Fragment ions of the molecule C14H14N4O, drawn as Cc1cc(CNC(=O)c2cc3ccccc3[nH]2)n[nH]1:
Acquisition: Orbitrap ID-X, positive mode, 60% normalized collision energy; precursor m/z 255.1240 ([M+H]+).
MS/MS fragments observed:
MZ: 42.0337; 65.0383; 89.0382; 92.0491; 95.0601; 113.0706; 116.0491; 118.0648; 131.0363; 134.0598; 144.0441; 167.0728
I: 3; 5; 63; 3; 99; 19; 62; 4; 3; 9; 100; 3
